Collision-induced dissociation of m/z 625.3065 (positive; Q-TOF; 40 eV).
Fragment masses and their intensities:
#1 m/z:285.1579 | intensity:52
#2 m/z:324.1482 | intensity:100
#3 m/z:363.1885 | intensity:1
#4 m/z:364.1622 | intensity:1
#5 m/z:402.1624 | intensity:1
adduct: [2M+Na]+
formula: C17H20FN3O
fragments: 324.1482 C17H20FN3NaO+
